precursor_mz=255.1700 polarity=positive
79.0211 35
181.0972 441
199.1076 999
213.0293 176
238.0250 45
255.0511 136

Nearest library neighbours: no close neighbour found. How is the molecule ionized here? [M+H]+. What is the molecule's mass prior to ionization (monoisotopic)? 254.1630. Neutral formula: C13H22N2O3. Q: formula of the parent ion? C13H23N2O3+. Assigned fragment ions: 199.1076 C9H15N2O3+, 181.0972 C9H13N2O2+. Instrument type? Orbitrap ID-X. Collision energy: 20% (normalized).
